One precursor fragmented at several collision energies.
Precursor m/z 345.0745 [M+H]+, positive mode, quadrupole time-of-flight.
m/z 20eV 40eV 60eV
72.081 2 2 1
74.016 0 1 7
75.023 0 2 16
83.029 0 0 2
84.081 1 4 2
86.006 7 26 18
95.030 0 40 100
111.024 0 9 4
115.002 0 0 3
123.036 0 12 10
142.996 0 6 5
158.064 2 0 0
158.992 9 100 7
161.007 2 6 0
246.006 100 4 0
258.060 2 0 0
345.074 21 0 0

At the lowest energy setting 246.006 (C9H9FNO2S2+) is the base peak; at the highest, 95.030 (C6H4F+) is.
{"fragments": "246.006 C9H9FNO2S2+, 158.992 C6H4FO2S+, 95.030 C6H4F+, 86.006 C3H4NS+, 75.023 C6H3+", "formula": "C14H17FN2O3S2", "smiles": "CN(C(=O)C1CSCN1S(=O)(=O)c1ccccc1F)C1CC1"}
